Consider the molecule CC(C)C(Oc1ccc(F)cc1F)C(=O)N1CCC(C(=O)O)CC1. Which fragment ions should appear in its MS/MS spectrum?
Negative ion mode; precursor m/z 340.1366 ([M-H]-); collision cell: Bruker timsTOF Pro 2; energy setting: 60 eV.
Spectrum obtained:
89.0038; 31 C6HO- | 93.0148; 9 C6H2F- | 109.0096; 19 C6H2FO- | 125.0282; 2 | 126.0549; 2 C6H8NO2- | 128.0083; 5 C6H2F2O- | 129.0161; 100 C6H3F2O- | 136.0199; 3
CCS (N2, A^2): 181.4
